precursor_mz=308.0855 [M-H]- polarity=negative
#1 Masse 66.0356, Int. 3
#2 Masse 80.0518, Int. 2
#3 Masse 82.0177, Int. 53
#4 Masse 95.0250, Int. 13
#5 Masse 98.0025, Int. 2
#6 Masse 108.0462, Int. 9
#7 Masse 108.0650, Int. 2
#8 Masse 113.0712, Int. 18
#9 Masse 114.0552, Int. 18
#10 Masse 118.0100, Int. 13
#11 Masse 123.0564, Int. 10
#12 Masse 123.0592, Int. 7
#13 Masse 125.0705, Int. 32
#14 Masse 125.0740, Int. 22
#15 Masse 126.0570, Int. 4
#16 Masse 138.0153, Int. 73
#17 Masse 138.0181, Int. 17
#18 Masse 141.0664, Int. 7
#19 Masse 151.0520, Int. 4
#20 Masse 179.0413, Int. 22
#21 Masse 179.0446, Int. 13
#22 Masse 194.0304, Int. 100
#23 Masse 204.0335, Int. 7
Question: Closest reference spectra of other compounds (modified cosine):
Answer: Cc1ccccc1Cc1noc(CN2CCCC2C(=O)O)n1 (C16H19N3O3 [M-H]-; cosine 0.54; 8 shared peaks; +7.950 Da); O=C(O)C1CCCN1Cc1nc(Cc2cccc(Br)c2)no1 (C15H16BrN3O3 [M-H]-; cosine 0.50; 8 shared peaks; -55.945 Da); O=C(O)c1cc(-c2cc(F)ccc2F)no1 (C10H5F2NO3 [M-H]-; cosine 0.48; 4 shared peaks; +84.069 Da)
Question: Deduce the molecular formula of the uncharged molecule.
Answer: C14H13F2N3O3
Question: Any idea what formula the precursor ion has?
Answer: C14H12F2N3O3-
Question: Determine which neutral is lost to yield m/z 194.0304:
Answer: C5H8NO2
Question: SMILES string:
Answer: O=C(O)C1CCCN1Cc1nc(-c2ccc(F)c(F)c2)no1
Question: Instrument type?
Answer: Bruker timsTOF Pro 2
Question: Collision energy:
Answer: 40 eV
Question: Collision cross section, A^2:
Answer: 176.7
